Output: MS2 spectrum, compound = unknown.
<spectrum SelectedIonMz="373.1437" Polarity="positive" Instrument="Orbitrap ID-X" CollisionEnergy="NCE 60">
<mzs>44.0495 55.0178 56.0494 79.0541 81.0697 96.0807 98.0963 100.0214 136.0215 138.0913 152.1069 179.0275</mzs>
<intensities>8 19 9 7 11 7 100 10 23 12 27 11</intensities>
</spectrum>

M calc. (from [M+H]+): 373.1437 - 1.0073 = 372.1364 Da
The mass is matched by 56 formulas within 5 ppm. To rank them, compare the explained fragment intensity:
C17H20N6O2S -1.1 ppm, 100%
C16H24N2O6S +2.5 ppm, 100%
C12H20F4N6OS +2.4 ppm, 96%
C9H22ClFN10OS -1.9 ppm, 91%
C11H19F3N6O5 -1.3 ppm, 87%
The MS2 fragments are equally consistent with C17H20N6O2S and with C16H24N2O6S; C17H20N6O2S is the formula (-1.1 ppm, RDBE 11).
Interpreting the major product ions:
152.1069 C9H14NO+, loss of C8H7N5OS
138.0913 C8H12NO+, loss of C9H9N5OS
98.0963 C6H12N+, loss of C11H9N5O2S
81.0697 C6H9+, loss of C11H12N6O2S
55.0178 C3H3O+, loss of C14H18N6OS
Fragment-to-structure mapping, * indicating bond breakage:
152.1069 *CCC(=O)N1CCC(C*)CC1
98.0963 *CC1CCN(*)CC1
55.0178 *CCC(*)=O
All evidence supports C17H20N6O2S with the connectivity O=C(CCc1nc(-c2cccs2)no1)N1CCC(Cn2ccnn2)CC1.
